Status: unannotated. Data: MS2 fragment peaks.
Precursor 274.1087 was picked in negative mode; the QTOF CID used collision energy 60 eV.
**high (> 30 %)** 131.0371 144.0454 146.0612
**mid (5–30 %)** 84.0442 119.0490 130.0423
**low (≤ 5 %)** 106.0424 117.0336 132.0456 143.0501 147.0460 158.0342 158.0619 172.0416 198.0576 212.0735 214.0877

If [M-H]- is correct, the neutral compound is 274.1087 + 1.0073 = 275.1160 Da.
Neutral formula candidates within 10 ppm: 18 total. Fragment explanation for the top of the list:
C15H17NO4 +0.8 ppm, 99%
C8H14F5N5 -3.5 ppm, 72%
C16H13N5 -4.1 ppm, 95%
C8H14FN7O3 +6.4 ppm, 99%
C13H14FN5O -8.2 ppm, 99%
Parsimony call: C15H17NO4 (+0.8 ppm, RDBE 8) beats C8H14FN7O3, which covers the fragments equally but needs more heteroatom kinds.
Peak-by-peak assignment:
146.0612 C9H8NO-, loss of C6H8O3
144.0454 C9H6NO-, loss of C6H10O3
130.0423 C9H6O-, loss of C6H10NO3
119.0490 C8H7O-, loss of C7H9NO3
117.0336 C8H5O-, loss of C7H11NO3
84.0442 C4H6NO-, loss of C11H10O3
Substructure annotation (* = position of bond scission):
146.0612 *NC1CCc2c(O*)cccc21
144.0454 *NC1CCc2c(O*)cccc21
130.0423 *Oc1cccc2c1CCC2*
119.0490 *Cc1c(*)cccc1OC
All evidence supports C15H17NO4 with the connectivity COc1cccc2c1CCC2NC(=O)C1(C(=O)O)CC1.
